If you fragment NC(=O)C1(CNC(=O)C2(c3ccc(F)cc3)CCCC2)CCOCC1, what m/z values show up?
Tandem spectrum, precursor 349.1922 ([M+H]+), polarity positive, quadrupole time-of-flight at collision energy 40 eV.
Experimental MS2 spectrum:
67.0543 2
97.0648 7
109.0450 44
163.0921 100
